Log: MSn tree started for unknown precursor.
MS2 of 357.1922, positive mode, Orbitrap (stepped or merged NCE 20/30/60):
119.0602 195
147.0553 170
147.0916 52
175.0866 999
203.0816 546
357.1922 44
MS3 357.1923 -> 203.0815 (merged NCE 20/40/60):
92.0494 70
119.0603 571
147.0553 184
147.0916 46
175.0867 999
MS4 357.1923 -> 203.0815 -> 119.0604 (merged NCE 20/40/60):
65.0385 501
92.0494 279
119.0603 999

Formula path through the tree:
C19H25N4O3+ -(C8H14N2O)-> C11H11N2O2+ -(C4H4O2)-> C7H7N2+
Adduct: [M+H]+
Formula: C19H24N4O3
Smiles: O=C(Cn1c(=O)n(CC)c2ccccc21)N1CCCC2C(=O)N(C)CC21
